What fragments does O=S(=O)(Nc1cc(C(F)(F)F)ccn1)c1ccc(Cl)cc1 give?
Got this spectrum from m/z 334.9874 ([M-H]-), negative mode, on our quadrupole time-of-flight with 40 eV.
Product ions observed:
- > 30 %: 161.033 [C6H4F3N2-] / 251.019 / 271.025
- 5–30 %: 244.014 / 159.017 [C6H2F3N2-] / 334.988 [C12H7ClF3N2O2S-] / 141.027 [C6H3F2N2-] / 211.006 / 215.042
- ≤ 5 %: 250.011 / 150.012 / 134.023 / 140.019 / 201.022 / 126.996 / 231.014
